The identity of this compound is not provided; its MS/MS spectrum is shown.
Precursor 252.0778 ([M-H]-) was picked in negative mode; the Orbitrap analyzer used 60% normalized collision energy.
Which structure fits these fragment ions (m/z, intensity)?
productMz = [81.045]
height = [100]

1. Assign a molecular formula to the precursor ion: C14H10N3O2-
2. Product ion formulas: 81.045 C4H5N2-
3. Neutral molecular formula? C14H11N3O2
4. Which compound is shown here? 2-(2-methyl-1H-imidazol-1-yl)quinoline-4-carboxylic acid
5. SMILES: Cc1nccn1-c1cc(C(=O)O)c2ccccc2n1
